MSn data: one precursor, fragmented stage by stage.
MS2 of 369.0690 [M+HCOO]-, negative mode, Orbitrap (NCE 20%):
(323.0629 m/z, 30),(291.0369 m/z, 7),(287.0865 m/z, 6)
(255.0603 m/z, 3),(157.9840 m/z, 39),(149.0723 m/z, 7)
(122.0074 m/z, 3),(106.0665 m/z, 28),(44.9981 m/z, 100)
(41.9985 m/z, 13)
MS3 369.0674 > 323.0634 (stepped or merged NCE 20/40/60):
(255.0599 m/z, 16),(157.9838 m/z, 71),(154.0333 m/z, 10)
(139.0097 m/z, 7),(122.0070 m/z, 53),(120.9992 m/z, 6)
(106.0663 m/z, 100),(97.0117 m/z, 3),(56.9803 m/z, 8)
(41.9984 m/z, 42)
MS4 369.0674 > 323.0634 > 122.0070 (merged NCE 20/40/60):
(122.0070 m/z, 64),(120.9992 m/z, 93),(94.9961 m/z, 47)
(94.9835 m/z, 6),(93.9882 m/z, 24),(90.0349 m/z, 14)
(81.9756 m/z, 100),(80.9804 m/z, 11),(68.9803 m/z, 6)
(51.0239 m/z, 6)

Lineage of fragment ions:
C16H18ClN2O4S- -(CH2O2)-> C15H16ClN2O2S- -(C9H12ClNO2)-> C6H4NS-
- Suggest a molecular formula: C15H17ClN2O2S
- SMILES: COC(CNC(=O)Nc1ccccc1C)c1ccc(Cl)s1
